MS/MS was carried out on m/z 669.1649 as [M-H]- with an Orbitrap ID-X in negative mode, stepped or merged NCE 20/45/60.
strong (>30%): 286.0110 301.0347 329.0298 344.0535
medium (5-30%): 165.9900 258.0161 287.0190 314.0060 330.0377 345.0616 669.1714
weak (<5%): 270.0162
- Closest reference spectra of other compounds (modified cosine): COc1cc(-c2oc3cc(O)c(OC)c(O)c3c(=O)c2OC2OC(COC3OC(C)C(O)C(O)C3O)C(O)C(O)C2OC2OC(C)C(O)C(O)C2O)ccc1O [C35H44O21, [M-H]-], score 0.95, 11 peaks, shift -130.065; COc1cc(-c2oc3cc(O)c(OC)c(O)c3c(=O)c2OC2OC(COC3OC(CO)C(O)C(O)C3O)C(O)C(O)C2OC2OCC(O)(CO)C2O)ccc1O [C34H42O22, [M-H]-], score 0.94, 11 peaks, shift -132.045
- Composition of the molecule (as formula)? C29H34O18
- Key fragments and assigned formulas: 344.0535 C17H12O8-, 329.0298 C16H9O8-, 301.0347 C15H9O7-
- Which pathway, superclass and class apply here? Shikimates and Phenylpropanoids > Flavonoids
- Best-matching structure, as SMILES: COc1cc(-c2oc3c(OC)c(O)cc(O)c3c(=O)c2OC2OC(CO)C(O)C(O)C2OC2OC(CO)C(O)C(O)C2O)ccc1O
- What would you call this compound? Limocitrin 3-O-sophoroside
- Documented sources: Paeonia tenuifolia
